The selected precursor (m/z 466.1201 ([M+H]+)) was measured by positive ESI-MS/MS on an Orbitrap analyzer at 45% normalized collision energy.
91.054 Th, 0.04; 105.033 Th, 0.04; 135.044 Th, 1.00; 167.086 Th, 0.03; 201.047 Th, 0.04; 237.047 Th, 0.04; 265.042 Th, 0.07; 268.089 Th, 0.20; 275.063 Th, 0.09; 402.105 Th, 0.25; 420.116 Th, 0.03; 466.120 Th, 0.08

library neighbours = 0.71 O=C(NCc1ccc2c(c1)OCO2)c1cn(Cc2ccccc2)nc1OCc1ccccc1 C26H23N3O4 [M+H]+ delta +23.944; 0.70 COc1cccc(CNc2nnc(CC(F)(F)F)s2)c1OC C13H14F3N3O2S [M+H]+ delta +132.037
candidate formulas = C27H22ClF2NS (-0.3 ppm), C29H20ClNO3 (-0.7 ppm), C20H26Cl2FNO6 (+1.5 ppm), C17H22F2N3O8P (+3.4 ppm); 167 CHNOPSFCl formulas within 5 ppm
formula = C29H20ClNO3
fragments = 420.116 C28H19ClNO+, 402.105 C28H17ClN+, 135.044 C8H7O2+, 105.033 C7H5O+, 91.054 C7H7+
neutral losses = CH2O2 (formic acid (or H2O + CO)) to 420.116
diagnostic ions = 105.033 = benzoyl; 91.054 = benzyl/tropylium
smiles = O=C(O)c1cccc(CN2C(=O)C(=C(c3ccccc3)c3ccc(Cl)cc3)c3ccccc32)c1
